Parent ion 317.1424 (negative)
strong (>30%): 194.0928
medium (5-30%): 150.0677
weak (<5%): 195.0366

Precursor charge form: [M-H]-
What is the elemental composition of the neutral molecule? C16H19FN4O2
Precursor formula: C16H18FN4O2-
To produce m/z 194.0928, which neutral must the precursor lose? C7H6FN
Enter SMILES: CC1Cc2c(C(=O)NCCc3ncccc3F)n[nH]c2C(C)O1
Chemical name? rac-(5R,7S)-N-[2-(3-fluoropyridin-2-yl)ethyl]-5,7-dimethyl-1H,4H,5H,7H-pyrano[3,4-c]pyrazole-3-carboxamide
Which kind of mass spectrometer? Bruker timsTOF Pro 2
Which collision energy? 20 eV
CCS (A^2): 189.2
